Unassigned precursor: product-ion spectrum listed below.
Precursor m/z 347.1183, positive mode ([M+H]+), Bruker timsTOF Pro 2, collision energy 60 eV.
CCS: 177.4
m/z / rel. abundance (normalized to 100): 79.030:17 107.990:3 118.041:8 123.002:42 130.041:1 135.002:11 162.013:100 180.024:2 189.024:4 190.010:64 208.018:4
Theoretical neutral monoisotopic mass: 346.1100. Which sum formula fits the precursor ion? C16H19N4O3S+. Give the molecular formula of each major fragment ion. 189.024 C8H5N4S+, 162.013 C7H4N3S+, 135.002 C6H3N2S+, 123.002 C5H3N2S+, 79.030 C4H3N2+. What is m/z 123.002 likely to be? C5H3N2S+. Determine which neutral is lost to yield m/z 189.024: C8H14O3. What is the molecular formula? C16H18N4O3S. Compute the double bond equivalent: 10. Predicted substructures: carboxylic acid; amide; piperidine; thiazole; pyrimidine. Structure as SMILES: O=C(O)CCC1CCCCN1C(=O)c1csc(-c2ncccn2)n1.
